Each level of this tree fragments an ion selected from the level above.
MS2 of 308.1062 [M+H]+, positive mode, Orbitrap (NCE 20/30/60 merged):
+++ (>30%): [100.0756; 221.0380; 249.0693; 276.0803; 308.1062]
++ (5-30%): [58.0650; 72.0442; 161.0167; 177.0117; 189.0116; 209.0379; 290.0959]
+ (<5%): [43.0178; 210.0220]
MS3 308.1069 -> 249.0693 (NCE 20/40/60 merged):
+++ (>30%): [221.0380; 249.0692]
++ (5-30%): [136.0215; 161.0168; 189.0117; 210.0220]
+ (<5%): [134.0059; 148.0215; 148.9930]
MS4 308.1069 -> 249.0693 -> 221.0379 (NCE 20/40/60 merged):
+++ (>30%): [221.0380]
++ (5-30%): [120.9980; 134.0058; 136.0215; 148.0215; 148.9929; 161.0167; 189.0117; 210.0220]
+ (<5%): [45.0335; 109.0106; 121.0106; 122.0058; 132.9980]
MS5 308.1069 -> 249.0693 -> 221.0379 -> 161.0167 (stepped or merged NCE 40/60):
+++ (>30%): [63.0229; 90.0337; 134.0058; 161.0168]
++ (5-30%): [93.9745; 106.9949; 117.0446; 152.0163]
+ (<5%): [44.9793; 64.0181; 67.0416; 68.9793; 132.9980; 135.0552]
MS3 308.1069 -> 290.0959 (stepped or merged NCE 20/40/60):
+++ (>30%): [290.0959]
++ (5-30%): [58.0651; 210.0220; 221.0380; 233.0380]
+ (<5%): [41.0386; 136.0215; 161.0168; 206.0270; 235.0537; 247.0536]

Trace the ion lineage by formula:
C14H18N3O3S+ -(C2H5NO)-> C12H13N2O2S+ -(C2H4)-> C10H9N2O2S+ -(C2H4O2)-> C8H5N2S+
C14H18N3O3S+ -(H2O)-> C14H16N3O2S+
{"formula": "C14H17N3O3S", "smiles": "C(C)(=O)NCCCNc1ncc(C(=O)OC)c2sccc12"}
